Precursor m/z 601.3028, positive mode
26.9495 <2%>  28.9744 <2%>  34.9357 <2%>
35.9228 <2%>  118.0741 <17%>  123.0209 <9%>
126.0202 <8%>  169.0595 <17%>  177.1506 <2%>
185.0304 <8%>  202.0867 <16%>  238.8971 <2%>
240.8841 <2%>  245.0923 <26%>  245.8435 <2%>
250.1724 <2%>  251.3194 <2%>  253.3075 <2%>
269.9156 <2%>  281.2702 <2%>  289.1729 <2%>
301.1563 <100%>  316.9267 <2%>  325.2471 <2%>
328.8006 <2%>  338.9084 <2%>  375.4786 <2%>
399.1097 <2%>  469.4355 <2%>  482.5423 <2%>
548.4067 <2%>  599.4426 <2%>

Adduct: [2M+H]+
Formula: C17H20N2O3
Fragments: 301.1563 C17H21N2O3+, 245.0923 C13H13N2O3+, 169.0595 C7H9N2O3+, 126.0202 C5H4NO3+
Groups: amide, methoxy, benzene ring, pyrrolidine
Name: 5-(2,2-dimethyl-4-phenylpyrrolidine-1-carbonyl)-3-methoxy-1,2-oxazole
Smiles: COc1cc(C(=O)N2CC(c3ccccc3)CC2(C)C)on1
Instrument: Bruker timsTOF Pro 2
Collision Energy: stepped 20/40/60 eV
Ccs: 246.2
